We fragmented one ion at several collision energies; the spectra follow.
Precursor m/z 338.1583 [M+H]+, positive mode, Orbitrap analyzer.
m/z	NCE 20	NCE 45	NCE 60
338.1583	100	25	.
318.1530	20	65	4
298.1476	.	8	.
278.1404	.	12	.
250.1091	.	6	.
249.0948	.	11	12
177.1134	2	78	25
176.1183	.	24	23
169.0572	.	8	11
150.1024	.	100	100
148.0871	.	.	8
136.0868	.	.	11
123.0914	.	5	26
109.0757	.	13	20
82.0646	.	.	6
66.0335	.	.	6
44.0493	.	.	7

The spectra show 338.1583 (C16H19F3N5+) as the strongest signal at low energy, with 150.1024 (C8H12N3+) taking its place at high energy.
From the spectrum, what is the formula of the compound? C16H18F3N5
Structure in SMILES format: Cc1ncnc(N2CCN(c3ccc(C(F)(F)F)nc3)CC2)c1C
